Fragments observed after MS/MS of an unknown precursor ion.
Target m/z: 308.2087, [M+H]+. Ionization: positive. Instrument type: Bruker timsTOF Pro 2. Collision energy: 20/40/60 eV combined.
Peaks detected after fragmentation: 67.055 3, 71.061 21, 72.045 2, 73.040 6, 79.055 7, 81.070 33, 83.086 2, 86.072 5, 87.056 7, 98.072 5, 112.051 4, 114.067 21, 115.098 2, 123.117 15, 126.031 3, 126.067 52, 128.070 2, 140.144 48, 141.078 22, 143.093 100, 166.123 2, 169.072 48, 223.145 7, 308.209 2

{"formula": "C15H25N5O2", "smiles": "CN(C)c1noc(CNC(=O)NC2CC2C2CCCCC2)n1", "name": "3-[(1R,2S)-2-cyclohexylcyclopropyl]-1-{[3-(dimethylamino)-1,2,4-oxadiazol-5-yl]methyl}urea"}
